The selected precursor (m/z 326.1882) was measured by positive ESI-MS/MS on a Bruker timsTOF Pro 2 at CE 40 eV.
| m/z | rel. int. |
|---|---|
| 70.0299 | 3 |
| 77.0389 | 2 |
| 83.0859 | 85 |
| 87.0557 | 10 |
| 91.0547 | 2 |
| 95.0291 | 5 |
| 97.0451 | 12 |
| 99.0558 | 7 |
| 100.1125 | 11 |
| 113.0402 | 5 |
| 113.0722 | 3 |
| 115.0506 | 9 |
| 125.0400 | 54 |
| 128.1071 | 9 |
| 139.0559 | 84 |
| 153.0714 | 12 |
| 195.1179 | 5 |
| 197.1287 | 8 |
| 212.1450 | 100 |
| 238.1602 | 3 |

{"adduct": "[M+H]+", "formula": "C16H24FN3O3", "groups": "amide; urea; benzene ring; aryl fluoride", "smiles": "CC(NC(N)=O)C(=O)NC(COc1ccccc1F)C(C)(C)C"}
